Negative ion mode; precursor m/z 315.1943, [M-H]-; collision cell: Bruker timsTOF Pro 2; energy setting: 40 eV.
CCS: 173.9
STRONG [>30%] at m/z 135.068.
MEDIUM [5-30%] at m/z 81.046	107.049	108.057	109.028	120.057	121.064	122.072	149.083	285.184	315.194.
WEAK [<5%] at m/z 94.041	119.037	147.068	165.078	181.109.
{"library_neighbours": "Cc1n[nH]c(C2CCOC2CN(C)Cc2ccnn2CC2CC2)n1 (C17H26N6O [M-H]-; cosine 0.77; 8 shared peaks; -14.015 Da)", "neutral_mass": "316.2012", "candidate_formulas": "C8H26ClFN10 (+0.4 ppm), C16H24N6O (+1.3 ppm), C15H28F4O2 (-3.1 ppm), C15H28N2O5 (+5.5 ppm); 17 CHNOPSFCl formulas within 10 ppm", "formula": "C16H24N6O", "fragments": "285.184 C15H21N6-; 149.083 C7H9N4-; 135.068 C6H7N4-; 122.072 C6H8N3-; 120.057 C6H6N3-; 108.057 C5H6N3-; 107.049 C7H7O-; 81.046 C4H5N2-", "rdbe": "8", "smiles": "CN(Cc1ccnn1CC1CC1)CC1OCCC1c1ncn[nH]1"}
